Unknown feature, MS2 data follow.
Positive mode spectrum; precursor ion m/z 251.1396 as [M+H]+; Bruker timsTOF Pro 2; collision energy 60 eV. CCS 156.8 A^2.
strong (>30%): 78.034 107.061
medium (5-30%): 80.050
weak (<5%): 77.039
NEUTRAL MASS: 250.1317
FRAGMENTS: 107.061 C6H7N2+, 80.050 C5H6N+, 78.034 C5H4N+
FORMULA: C13H18N2O3
RDBE: 6
GROUPS: carboxylic acid; aniline nitrogen; pyridine
SMILES: O=C(O)C(CNc1ccccn1)C1CCOCC1
